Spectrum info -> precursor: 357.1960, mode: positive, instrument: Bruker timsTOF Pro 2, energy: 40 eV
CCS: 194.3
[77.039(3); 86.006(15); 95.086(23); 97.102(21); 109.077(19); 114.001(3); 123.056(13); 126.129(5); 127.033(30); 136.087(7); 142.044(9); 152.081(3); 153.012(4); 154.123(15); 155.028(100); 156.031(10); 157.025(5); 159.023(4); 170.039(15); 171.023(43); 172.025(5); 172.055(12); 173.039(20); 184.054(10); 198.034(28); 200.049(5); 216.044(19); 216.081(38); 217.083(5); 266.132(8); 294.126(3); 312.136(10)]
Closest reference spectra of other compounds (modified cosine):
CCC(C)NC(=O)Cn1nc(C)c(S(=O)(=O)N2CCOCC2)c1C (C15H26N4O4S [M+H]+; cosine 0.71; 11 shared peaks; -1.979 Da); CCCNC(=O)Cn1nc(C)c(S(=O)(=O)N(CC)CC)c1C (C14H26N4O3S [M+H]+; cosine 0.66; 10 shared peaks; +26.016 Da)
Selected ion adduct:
[M+H]+
Computed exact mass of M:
356.1882
Neutral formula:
C16H28N4O3S
Determine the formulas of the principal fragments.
216.044 C7H10N3O3S+, 155.028 C6H7N2OS+, 127.033 C5H7N2S+, 97.102 C7H13+, 95.086 C7H11+
From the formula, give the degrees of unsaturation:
5
What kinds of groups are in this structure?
amide, sulfonamide, pyrazole
Structure, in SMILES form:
N(C)(C)S(=O)(=O)c1c(C)nn(CC(=O)NCC2CCCCC2)c1C
